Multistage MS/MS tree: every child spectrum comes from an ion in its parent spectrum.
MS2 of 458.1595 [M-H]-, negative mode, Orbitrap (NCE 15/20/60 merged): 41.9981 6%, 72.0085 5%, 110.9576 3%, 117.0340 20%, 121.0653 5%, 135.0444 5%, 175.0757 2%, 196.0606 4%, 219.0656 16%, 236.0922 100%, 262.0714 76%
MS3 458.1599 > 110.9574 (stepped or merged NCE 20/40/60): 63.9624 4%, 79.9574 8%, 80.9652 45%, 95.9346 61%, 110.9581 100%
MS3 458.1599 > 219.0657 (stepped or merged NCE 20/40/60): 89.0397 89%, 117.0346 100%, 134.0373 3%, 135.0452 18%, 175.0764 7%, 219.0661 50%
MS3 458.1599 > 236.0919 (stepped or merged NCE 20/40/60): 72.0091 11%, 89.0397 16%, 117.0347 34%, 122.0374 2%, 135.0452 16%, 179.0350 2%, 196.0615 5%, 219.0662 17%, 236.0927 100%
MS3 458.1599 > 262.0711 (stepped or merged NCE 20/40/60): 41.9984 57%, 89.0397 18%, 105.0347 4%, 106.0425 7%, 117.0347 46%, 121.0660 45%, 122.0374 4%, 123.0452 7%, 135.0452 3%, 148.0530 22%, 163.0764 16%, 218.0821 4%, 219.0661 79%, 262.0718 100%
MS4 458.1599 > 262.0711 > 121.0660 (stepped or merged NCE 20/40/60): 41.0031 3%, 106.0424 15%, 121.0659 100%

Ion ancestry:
C27H24NO6- -(C15H13NO2)-> C12H11O4-
C27H24NO6- -(C15H10O2)-> C12H14NO4-
C27H24NO6- -(C14H12O)-> C13H12NO5- -(C5H3NO4)-> C8H9O-
{"formula": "C27H25NO6", "smiles": "CC1(C)Oc2ccc(CC(NC(=O)OCC3c4ccccc4-c4ccccc43)C(=O)O)cc2O1", "name": "Fmoc-DOPA(acetonide)-OH"}
